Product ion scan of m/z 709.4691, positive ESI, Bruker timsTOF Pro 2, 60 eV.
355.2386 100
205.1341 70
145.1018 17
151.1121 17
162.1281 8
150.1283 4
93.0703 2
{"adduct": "[2M+H]+", "neutral_mass": "354.2307", "formula": "C22H30N2O2", "fragments": "355.2386 C22H31N2O2+, 205.1341 C12H17N2O+, 162.1281 C11H16N+, 151.1121 C10H15O+, 150.1283 C10H16N+, 145.1018 C11H13+", "smiles": "C12(O)CC3CC(C1)CC(NC(=O)NCCC1Cc4ccccc4C1)(C3)C2"}
